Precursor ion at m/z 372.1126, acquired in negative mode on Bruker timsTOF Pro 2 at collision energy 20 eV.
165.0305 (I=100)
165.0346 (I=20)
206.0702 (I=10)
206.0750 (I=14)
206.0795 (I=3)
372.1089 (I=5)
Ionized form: [M-H]-. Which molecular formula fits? C19H20ClN3O3. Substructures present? amide, benzene ring, pyrimidine, aryl chloride. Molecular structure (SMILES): C1CCCC12CN(C(=O)Cn1ccc(=O)n(C)c1=O)c1c(Cl)cccc12.
